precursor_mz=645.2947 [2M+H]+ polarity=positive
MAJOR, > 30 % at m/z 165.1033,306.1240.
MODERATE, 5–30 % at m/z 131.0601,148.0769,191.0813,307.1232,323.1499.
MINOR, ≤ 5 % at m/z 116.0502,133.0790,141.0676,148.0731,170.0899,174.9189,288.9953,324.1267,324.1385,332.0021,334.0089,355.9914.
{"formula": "C18H18N4O2", "smiles": "N#Cc1ccc(CNC(=O)NCCc2cccc(C(N)=O)c2)cc1", "instrument": "Bruker timsTOF Pro 2", "collision_energy": "40 eV", "ccs": "227.8"}
